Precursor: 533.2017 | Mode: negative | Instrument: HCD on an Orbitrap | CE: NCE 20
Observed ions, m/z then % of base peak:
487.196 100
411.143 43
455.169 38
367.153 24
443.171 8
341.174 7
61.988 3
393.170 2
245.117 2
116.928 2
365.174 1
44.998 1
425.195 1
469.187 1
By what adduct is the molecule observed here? [M+HCOO]-
Determine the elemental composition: C26H32O9
Q: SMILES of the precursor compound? CC12C(=O)C(O)=C3C(C)(C)C(=O)CC(O)C3(C)C1CC(=C)C1(C)C(=O)OC(C)C(=O)C12C(=O)OC
